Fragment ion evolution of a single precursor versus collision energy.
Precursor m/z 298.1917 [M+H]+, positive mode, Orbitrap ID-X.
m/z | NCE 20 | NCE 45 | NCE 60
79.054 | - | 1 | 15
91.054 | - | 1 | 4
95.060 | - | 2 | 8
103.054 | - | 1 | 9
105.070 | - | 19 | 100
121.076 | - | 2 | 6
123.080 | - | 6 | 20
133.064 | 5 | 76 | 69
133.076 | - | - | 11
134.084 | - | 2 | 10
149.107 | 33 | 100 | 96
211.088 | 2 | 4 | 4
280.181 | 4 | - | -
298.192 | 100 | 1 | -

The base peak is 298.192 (C18H24N3O+) when the collision energy is low and 105.070 (C8H9+) when it is high.
Question: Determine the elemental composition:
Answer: C18H23N3O
Question: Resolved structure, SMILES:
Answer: Cc1ccc(C)c(C(=O)NCC2CCCn3cc(C)nc32)c1
